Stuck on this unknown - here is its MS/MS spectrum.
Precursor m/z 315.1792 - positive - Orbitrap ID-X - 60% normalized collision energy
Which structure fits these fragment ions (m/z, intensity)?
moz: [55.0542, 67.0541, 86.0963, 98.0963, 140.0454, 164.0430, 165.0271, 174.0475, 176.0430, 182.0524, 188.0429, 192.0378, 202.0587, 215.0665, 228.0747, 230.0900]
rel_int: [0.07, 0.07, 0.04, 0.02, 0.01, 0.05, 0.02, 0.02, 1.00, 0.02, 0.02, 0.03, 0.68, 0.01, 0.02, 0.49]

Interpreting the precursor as [M+H]+ gives M = 315.1792 - 1.0073, i.e. 314.1719 Da.
Accurate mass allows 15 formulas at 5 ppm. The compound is C15H21F3N4 (+0.3 ppm, 6 rings plus double bonds).
Product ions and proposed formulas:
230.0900 C10H11F3N3+, loss of piperidine (C5H11N)
202.0587 C8H7F3N3+, loss of C7H15N
176.0430 C6H5F3N3+, loss of C9H17N
164.0430 C5H5F3N3+, loss of C10H17N
86.0963 C5H12N+, loss of C10H10F3N3
67.0541 C5H7+, loss of C10H15F3N4
55.0542 C4H7+, loss of C11H15F3N4
Candidate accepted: FC(F)(F)c1ccnc(N2CCC(N3CCCCC3)CC2)n1, C15H21F3N4.
